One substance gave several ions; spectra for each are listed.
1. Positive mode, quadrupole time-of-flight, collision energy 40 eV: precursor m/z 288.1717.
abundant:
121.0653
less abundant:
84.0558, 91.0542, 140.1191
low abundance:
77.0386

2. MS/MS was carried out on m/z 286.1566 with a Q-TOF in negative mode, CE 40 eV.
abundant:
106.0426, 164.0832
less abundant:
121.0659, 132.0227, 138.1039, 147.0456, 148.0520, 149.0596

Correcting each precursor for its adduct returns 287.1644 from 288.1717 as [M+H]+; 287.1639 from 286.1566 as [M-H]-.
{"formula": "C16H21N3O2", "fragments": "from the [M+H]+ precursor, 140.1191 C7H14N3+, 121.0653 C8H9O+, 91.0542 C7H7+, 84.0558 C3H6N3+, 77.0386 C6H5+", "smiles": "COc1cccc(CC(=O)Nc2cc(C(C)(C)C)n[nH]2)c1"}
